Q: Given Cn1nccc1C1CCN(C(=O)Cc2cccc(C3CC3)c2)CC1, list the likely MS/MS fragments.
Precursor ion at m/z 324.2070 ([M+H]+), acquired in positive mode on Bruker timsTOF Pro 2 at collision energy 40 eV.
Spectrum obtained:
m/z       INTENSITY
===================
131.086   100
166.135   90
84.082    38
91.055    17
116.063   11
129.071   6
115.055   4
83.061    4
109.077   3
